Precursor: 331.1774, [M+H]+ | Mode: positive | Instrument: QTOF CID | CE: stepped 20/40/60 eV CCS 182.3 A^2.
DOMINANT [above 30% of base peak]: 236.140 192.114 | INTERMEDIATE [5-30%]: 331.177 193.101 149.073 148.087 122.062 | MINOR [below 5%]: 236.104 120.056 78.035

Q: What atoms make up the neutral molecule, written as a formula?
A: C17H22N4O3
Q: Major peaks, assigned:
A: 149.073 C8H9N2O+, 148.087 C8H10N3+, 122.062 C7H8NO+
Q: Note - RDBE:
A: 9
Q: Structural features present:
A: amide; pyridine; pyrazole
Q: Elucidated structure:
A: CC1Cc2c(C(=O)NCCn3ccccc3=O)nn(C)c2C(C)O1
